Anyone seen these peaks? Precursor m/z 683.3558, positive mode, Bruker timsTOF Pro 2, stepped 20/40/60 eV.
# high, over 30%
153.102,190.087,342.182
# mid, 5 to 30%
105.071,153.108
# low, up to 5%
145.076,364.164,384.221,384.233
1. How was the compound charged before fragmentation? [2M+H]+
2. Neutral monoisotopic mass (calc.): 341.1739
3. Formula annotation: C19H23N3O3
4. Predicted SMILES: CC(NCc1noc2c1CCCC2)c1cccc(N2CCOC2=O)c1
5. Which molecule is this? 3-[3-(1-{[(4,5,6,7-tetrahydro-1,2-benzoxazol-3-yl)methyl]amino}ethyl)phenyl]-1,3-oxazolidin-2-one
